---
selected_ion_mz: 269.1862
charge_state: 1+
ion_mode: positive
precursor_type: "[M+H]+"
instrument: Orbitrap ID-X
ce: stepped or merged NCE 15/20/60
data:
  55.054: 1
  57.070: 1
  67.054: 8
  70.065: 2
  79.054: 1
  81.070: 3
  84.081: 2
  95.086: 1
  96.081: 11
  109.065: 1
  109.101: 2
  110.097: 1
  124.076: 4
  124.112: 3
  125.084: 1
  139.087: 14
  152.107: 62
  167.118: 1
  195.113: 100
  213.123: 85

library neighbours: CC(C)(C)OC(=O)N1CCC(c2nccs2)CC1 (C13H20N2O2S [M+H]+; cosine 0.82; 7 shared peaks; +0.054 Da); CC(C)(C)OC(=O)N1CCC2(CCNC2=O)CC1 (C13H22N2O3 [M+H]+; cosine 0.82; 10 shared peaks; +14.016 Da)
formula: C14H24N2O3
fragments: 213.123 C10H17N2O3+; 195.113 C10H15N2O2+; 152.107 C9H14NO+
smiles: CC(C)(C)OC(=O)N1CCC2(CCCNC2=O)CC1
